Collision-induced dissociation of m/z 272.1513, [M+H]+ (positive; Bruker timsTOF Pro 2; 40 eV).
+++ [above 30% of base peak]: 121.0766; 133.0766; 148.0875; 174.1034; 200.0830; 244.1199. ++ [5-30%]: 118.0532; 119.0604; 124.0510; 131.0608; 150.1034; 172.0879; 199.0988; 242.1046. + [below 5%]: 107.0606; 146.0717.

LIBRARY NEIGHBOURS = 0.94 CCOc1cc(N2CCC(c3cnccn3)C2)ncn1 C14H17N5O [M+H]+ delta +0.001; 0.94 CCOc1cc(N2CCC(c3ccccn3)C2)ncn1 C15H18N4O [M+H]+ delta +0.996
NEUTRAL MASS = 271.1433
FORMULA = C14H17N5O
PRECURSOR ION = C14H18N5O+
SMILES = CCOc1cc(N2CCC(c3ncccn3)C2)ncn1
